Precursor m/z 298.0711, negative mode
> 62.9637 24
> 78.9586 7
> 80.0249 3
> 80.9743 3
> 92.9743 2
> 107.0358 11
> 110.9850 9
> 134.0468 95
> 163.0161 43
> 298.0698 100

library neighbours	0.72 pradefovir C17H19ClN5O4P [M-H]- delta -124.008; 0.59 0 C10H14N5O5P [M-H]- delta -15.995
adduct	[M-H]-
formula	C10H14N5O4P
precursor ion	C10H13N5O4P-
fragments	163.0161 C5H8O4P-, 134.0468 C5H4N5-, 62.9637 O2P-
class	Imidazopyrimidines / Purines and purine derivatives
smiles	c1(N)ncc2ncn(CC3(OCP(=O)(O)O)CC3)c2n1
name	Besifovir
instrument	Orbitrap ID-X
collision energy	stepped or merged NCE 20/30/45/60
